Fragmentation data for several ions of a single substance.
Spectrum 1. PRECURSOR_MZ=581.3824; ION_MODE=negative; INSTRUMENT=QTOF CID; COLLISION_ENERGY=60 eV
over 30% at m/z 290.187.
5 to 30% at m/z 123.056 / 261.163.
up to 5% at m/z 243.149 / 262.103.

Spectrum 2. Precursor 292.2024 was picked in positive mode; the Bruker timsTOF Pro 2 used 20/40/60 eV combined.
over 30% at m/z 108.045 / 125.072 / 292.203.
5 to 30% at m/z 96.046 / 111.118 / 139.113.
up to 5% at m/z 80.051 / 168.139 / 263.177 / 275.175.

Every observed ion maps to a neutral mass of 291.1948 from 581.3824 as [2M-H]-; 291.1951 from 292.2024 as [M+H]+.
Question: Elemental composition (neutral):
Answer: C16H25N3O2
Question: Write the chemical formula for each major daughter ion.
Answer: from the [2M-H]- precursor, 290.187 C16H24N3O2-; 261.163 C15H21N2O2-; 123.056 C6H7N2O-
Question: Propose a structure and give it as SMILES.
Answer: NCC(C(=O)NCc1cncc(O)c1)C1CCCCCC1
